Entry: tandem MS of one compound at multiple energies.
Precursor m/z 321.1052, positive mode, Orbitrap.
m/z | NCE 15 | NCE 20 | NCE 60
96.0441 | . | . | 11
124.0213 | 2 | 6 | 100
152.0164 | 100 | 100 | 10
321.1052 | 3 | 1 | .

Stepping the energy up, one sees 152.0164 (C7H6NOS+) lose its lead to 124.0213 (C6H6NS+).
{"adduct": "[M+H]+", "fragments": "152.0164 C7H6NOS+, 124.0213 C6H6NS+", "formula": "C19H16N2OS", "smiles": "O=C(CSc1ccccn1)N(c1ccccc1)c1ccccc1", "name": "N,N-diphenyl-2-(2-pyridinylsulfanyl)acetamide"}
